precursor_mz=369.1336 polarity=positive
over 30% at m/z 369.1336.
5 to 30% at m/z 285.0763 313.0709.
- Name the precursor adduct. [M+H]+
- Which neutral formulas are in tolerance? C21H20O6 (+0.9 ppm), C18H21FO7 (-2.2 ppm), C16H21ClN4O4 (+3.2 ppm), C16H29ClO3S2 (+4.5 ppm); 53 CHNOPSFCl formulas within 5 ppm
- Which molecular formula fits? C21H20O6
- Precursor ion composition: C21H21O6+
- Note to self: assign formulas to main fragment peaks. 313.0709 C17H13O6+; 285.0763 C16H13O5+
- Neutral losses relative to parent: C4H8 (butene) to 313.0709
- Pathway, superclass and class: Shikimates and Phenylpropanoids / Coumarins
- Please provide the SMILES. c1(O)ccc(-c2cc3c(OC)c(CC=C(C)C)c(O)cc3oc2=O)c(O)c1
- Compound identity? Glycycoumarin
- Known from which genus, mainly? Glycyrrhiza
- MS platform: Orbitrap ID-X
- Energy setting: NCE 20
